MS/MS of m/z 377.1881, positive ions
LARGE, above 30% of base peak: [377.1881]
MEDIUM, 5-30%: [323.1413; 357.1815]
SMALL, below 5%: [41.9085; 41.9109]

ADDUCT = [M+H]+
FORMULA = C21H21FN6
NEUTRAL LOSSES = FH (hydrogen fluoride) to 357.1815
SMILES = Cc1c(F)c(Nc2ccc(-c3cn(C)cn3)cn2)cc2c1ncn2CC1CC1
INSTRUMENT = Orbitrap ID-X
COLLISION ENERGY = NCE 20%
